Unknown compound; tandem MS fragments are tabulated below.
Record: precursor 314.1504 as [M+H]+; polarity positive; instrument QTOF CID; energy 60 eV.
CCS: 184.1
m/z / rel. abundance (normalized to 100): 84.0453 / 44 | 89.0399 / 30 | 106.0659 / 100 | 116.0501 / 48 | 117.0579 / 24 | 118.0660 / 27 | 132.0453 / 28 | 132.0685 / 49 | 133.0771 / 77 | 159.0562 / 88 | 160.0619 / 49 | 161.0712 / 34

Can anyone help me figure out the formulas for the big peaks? 159.0562 C9H7N2O+, 133.0771 C8H9N2+, 106.0659 C7H8N+. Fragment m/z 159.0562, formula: C9H7N2O+. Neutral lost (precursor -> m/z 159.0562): C8H13NO2. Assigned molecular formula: C17H19N3O3. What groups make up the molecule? amide; lactam; benzene ring. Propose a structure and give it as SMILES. CC(C)N1CC(C(=O)Nc2ccc(-c3cnco3)cc2)CC1=O. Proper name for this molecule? N-[4-(1,3-oxazol-5-yl)phenyl]-5-oxo-1-(propan-2-yl)pyrrolidine-3-carboxamide.
